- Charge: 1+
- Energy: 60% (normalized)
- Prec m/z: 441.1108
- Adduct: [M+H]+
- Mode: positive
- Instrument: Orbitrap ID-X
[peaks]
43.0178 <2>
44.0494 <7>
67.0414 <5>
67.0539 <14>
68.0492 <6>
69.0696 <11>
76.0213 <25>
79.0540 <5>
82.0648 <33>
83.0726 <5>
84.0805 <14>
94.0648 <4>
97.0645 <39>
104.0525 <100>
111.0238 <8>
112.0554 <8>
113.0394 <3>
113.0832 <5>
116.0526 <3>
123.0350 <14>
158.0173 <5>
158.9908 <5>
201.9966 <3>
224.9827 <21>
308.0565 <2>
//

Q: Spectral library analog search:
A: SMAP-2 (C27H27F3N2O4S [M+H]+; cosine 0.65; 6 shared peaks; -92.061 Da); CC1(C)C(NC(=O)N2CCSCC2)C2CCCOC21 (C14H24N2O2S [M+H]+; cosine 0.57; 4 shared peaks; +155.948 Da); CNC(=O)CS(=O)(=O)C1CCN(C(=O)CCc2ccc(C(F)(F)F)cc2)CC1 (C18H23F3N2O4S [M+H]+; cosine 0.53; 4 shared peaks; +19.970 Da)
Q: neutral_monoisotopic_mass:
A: 440.1051
Q: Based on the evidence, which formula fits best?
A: C17H23F3N2O4S2
Q: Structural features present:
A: tertiary amine, sulfonamide, thioether, benzene ring, trifluoromethyl
Q: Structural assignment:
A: O=S(=O)(NCC1(N2CCSCC2)CCOCC1)c1ccccc1OC(F)(F)F
